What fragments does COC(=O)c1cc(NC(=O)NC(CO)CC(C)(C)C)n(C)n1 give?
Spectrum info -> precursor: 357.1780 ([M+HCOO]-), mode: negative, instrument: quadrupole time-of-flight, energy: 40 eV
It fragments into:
156.102 [14%] "C8H14NO2-"
154.061 [100%] "C6H8N3O2-"
139.039 [8%]
CCS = 271.1
